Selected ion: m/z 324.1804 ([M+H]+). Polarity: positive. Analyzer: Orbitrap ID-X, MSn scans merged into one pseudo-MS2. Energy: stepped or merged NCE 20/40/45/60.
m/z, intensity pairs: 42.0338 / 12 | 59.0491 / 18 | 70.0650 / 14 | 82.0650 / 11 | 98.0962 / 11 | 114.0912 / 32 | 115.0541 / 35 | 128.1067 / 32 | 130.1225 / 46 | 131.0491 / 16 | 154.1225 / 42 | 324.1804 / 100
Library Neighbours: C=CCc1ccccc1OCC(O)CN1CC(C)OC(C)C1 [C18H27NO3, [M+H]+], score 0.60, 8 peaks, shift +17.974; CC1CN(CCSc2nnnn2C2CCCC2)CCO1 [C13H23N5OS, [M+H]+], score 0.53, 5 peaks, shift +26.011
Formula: C17H25NO5
Precursor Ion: C17H26NO5+
Groups: ester, alcohol, methoxy, tertiary amine, benzene ring, morpholine
Smiles: COC(=O)c1ccc(OCC(O)CN2CC(C)OC(C)C2)cc1
